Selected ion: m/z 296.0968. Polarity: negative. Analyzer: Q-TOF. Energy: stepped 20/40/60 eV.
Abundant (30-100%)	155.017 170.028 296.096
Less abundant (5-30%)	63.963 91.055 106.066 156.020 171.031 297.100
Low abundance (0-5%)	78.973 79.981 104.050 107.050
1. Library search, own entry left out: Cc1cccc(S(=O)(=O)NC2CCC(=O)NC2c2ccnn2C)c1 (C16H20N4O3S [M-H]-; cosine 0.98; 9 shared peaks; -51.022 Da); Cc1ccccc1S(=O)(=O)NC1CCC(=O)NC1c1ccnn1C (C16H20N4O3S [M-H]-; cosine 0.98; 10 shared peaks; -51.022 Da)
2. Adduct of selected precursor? [M-H]-
3. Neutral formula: C14H19NO4S
4. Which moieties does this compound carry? carboxylic acid; sulfonamide; benzene ring
5. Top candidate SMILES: Cc1ccc(S(=O)(=O)NC2(C(=O)O)CCCCC2)cc1
